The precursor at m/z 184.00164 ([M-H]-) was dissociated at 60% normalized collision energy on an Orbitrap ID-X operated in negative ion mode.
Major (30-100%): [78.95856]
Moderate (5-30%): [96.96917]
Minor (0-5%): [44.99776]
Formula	C3H8NO6P
Smiles	O=P(O)(O)OCC(N)C(=O)O
Name	dl-O-Phosphoserine
